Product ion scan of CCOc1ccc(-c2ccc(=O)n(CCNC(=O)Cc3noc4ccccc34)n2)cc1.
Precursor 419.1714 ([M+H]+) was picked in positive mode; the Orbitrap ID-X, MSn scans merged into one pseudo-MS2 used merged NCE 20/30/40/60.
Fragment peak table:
DOMINANT [>30%]: 203.0814 [C11H11N2O2+]	243.1128 [C14H15N2O2+]	260.1392 [C14H18N3O2+]. INTERMEDIATE [5-30%]: 45.0335 [C2H5O+]	132.0442 [C8H6NO+]	159.0551 [C9H7N2O+]	160.0391 [C9H6NO2+]	187.0865 [C11H11N2O+]	189.0657 [C10H9N2O2+]	215.0815 [C12H11N2O2+]	217.0972 [C12H13N2O2+]	419.1705 [C23H23N4O4+].
